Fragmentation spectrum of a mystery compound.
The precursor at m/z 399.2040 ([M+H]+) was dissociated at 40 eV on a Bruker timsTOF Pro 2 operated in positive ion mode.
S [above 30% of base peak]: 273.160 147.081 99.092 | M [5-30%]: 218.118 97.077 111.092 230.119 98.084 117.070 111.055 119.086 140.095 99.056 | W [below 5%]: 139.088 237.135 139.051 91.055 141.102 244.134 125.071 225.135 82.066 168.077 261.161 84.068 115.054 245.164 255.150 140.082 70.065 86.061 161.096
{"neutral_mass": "398.1954", "precursor_ion": "C21H27N4O4+", "fragments": "273.160 C16H21N2O2+, 230.119 C14H16NO2+, 218.118 C13H16NO2+, 147.081 C10H11O+, 111.092 C6H11N2+, 99.092 C5H11N2+, 98.084 C5H10N2+, 97.077 C5H9N2+", "formula": "C21H26N4O4", "rdbe": "11", "smiles": "Cc1cc(NC(=O)CN2CCN(C(=O)COc3ccc4c(c3)CCC4)CC2)no1"}
